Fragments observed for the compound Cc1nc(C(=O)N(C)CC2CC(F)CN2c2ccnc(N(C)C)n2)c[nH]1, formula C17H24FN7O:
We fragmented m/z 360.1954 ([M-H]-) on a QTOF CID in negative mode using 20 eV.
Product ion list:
+++ over 30% | 137.0835 138.0674 340.1904
+ up to 5% | 360.1924
